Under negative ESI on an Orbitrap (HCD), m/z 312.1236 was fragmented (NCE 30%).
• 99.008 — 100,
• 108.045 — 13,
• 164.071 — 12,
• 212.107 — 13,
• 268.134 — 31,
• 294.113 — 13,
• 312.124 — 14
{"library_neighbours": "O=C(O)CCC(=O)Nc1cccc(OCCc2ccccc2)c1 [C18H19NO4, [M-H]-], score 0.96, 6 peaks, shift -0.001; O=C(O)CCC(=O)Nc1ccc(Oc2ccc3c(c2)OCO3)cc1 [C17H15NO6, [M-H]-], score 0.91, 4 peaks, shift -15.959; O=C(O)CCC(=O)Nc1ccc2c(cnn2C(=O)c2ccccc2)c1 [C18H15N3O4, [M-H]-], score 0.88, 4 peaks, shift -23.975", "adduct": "[M-H]-", "neutral_mass": "313.1314", "formula": "C18H19NO4", "smiles": "O=C(Nc1cccc(OC)c1)C1C(C(=O)O)C2C=CC1C21CC1"}
